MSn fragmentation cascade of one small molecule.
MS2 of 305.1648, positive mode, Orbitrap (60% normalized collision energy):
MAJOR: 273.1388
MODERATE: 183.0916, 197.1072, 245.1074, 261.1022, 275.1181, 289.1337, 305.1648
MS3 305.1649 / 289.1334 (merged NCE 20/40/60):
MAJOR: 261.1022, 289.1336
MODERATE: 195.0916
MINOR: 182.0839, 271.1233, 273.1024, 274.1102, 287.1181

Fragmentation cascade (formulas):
C20H21N2O+, minus CH4 gives C19H17N2O+
Question: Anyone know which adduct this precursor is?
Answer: [M+H]+
Question: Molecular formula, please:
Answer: C20H20N2O
Question: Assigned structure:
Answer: COc1ccccc1Nc1c2c(nc3ccccc13)CCCC2
Question: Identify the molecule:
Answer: N-(2-methoxyphenyl)-1,2,3,4-tetrahydroacridin-9-amine
